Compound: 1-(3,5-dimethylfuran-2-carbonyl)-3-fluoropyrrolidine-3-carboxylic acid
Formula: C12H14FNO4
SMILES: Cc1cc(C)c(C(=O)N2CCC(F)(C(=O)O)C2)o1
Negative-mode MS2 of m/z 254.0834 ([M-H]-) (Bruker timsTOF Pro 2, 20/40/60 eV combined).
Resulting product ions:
95.0500 0.10 "C6H7O-", 138.0563 0.12 "C7H8NO2-", 190.0876 1.00 "C11H12NO2-", 210.0937 0.17 "C11H13FNO2-", 234.0769 0.12 "C12H12NO4-", 254.0838 0.27 "C12H13FNO4-"
